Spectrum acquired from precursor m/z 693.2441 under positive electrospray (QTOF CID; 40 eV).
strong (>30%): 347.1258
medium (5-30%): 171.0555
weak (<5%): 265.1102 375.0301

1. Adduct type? [2M+H]+
2. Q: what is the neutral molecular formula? C18H14N6O2
3. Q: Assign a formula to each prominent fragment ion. 347.1258 C18H15N6O2+; 171.0555 C10H7N2O+
4. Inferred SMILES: O=C(Nc1ccc(-c2n[nH]c(=O)[nH]2)cc1)c1ccn(-c2ccccc2)n1
